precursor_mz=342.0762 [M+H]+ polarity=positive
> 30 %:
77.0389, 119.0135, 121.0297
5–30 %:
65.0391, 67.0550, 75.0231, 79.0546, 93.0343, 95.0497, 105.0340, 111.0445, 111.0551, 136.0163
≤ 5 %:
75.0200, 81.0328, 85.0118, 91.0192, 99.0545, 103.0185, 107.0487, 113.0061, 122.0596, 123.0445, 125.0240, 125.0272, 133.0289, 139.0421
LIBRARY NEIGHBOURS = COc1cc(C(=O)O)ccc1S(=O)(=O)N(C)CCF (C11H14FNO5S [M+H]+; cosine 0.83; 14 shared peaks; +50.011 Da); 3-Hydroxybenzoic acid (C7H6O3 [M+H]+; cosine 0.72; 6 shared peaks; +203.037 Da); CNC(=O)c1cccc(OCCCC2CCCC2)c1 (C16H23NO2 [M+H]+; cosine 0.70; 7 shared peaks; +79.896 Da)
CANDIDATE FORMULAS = C13H15N3O6S (+2.2 ppm), C16H12ClN5O2 (+2.8 ppm), C16H11F4NO3 (+4.2 ppm), C18H15NO4S (-9.5 ppm); 99 CHNOPSFCl formulas within 10 ppm
FORMULA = C13H15N3O6S
PRECURSOR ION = C13H16N3O6S+
SMILES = COc1cc(C(=O)O)ccc1S(=O)(=O)NCCc1nc(C)no1
NAME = 3-methoxy-4-{[2-(3-methyl-1,2,4-oxadiazol-5-yl)ethyl]sulfamoyl}benzoic acid
INSTRUMENT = Bruker timsTOF Pro 2
COLLISION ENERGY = 60 eV
CCS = 176.7
